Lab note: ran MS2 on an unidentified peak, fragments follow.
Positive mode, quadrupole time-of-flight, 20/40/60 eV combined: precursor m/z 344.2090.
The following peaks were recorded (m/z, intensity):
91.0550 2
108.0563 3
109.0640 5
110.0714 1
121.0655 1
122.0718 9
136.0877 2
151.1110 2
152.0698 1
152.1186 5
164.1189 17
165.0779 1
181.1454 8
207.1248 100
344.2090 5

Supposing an [M+H]+ ion, M works out to 344.2090 - 1.0073 = 343.2017 Da.
28 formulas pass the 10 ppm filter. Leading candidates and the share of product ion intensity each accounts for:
C15H26FN5O3 -0.7 ppm, 100%
C18H25N5O2 +2.6 ppm, 100%
C13H26ClN9 +5.1 ppm, 100%
C17H29NO6 +6.5 ppm, 100%
Coverage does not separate C18H25N5O2 from C13H26ClN9; the formula is C18H25N5O2 (+2.6 ppm, RDBE 9).
Fragment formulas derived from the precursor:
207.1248 C10H15N4O+, loss of C8H11NO
181.1454 C9H17N4+, loss of C9H9NO2
164.1189 C9H14N3+, loss of C9H12N2O2
152.1186 C8H14N3+, loss of C10H12N2O2
122.0718 C6H8N3+, loss of C12H18N2O2
109.0640 C7H9O+, loss of C11H17N5O
Annotation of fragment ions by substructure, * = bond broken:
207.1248 *C(=O)NCCc1nnc2n1CCCCC2
181.1454 *NCCc1nnc2n1CCCCC2
164.1189 *CCc1nnc2n1CCCCC2
152.1186 *Cc1nnc2n1CCCCC2
We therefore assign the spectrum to O=C(NCCc1nnc2n1CCCCC2)NCc1ccccc1OC, a compound of formula C18H25N5O2.
